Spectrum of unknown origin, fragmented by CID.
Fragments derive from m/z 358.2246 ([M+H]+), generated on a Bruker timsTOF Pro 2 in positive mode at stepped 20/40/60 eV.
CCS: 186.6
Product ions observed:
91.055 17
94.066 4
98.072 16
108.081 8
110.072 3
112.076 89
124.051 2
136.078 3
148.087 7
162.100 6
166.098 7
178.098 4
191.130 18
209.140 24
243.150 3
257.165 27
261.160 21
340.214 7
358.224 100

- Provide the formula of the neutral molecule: C19H27N5O2
- Structure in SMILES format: CN(Cc1ccccc1)C(=O)CN1CCCC(O)(Cc2nncn2C)C1
- Substance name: N-benzyl-2-{3-hydroxy-3-[(4-methyl-4H-1,2,4-triazol-3-yl)methyl]piperidin-1-yl}-N-methylacetamide
